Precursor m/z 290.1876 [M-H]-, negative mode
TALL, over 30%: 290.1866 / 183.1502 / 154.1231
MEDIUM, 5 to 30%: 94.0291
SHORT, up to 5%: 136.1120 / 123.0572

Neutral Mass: 291.1947
Formula: C16H25N3O2
Precursor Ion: C16H24N3O2-
Fragments: 183.1502 C10H19N2O-; 154.1231 C9H16NO-; 94.0291 C5H4NO-
Smiles: NCC(C(=O)NCc1ccc[nH]c1=O)C1CCCCCC1
Instrument: Bruker timsTOF Pro 2
Collision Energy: stepped 20/40/60 eV
Ccs: 180.8
